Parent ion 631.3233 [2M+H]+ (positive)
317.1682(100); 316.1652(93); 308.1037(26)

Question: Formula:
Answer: C17H21N3O3
Question: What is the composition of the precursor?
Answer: C34H43N6O6+
Question: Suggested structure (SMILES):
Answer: Cc1noc(-c2ccccc2)c1NC(=O)N1CC(C)CC(O)C1
Question: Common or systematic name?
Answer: rac-(3R,5S)-3-hydroxy-5-methyl-N-(3-methyl-5-phenyl-1,2-oxazol-4-yl)piperidine-1-carboxamide
Question: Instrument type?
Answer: Bruker timsTOF Pro 2
Question: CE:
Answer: 20 eV
Question: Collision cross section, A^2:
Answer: 236.2
